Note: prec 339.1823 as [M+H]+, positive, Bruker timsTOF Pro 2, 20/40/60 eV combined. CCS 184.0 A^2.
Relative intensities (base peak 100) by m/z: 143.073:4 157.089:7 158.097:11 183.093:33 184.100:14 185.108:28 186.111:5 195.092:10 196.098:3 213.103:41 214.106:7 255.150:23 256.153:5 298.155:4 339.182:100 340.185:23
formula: C19H22N4O2
groups: benzene ring, pyridine, morpholine
smiles: Cc1nnc(C2CN(c3c(C)c(C)nc4ccccc34)CC(C)O2)o1
name: 2,3-dimethyl-4-[(2R,6R)-2-methyl-6-(5-methyl-1,3,4-oxadiazol-2-yl)morpholin-4-yl]quinoline
